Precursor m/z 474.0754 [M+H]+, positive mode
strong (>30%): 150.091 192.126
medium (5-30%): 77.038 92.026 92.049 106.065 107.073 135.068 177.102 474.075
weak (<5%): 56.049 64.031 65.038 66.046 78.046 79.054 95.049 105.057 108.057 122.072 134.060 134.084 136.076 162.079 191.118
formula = C19H18F3N3O4S2
diagnostic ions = 77.038 = phenyl
smiles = c1(N2CCN(S(=O)(=O)c3cc(-c4cc(C(F)(F)F)on4)cs3)CC2)cccc(OC)c1
name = 1-(3-METHOXYPHENYL)-4-({4-[5-(TRIFLUOROMETHYL)-1,2-OXAZOL-3-YL]THIOPHEN-2-YL}SULFONYL)PIPERAZINE
instrument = Orbitrap ID-X, MSn scans merged into one pseudo-MS2
collision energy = merged NCE 20/30/40/60
